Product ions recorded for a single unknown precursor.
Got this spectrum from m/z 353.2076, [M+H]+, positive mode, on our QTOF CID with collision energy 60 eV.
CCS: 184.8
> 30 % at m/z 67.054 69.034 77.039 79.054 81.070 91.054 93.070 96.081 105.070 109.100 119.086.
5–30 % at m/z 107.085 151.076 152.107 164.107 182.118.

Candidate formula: C18H28N2O5
Report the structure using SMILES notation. NC(=O)C1CCOC1C1CCN(C(=O)C(C(=O)O)C2CCCC2)CC1
Best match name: 3-{4-[(2R,3S)-3-carbamoyloxolan-2-yl]piperidin-1-yl}-2-cyclopentyl-3-oxopropanoic acid
